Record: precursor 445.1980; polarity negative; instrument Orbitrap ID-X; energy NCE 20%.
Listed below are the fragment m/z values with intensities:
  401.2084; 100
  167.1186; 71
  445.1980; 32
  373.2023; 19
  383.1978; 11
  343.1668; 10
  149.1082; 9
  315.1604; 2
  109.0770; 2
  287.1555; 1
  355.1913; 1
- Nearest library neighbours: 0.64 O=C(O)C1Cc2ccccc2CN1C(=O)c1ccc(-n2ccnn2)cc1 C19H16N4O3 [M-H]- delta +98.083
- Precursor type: [M-H]-
- What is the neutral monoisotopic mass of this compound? 446.2066
- Formula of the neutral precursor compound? C24H26N6O3
- Annotation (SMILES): CCCc1nc(C(C)(C)O)c(C(=O)O)n1Cc1ccc(-c2ccccc2-c2nn[nH]n2)cc1
- Proposed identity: Olmesartan
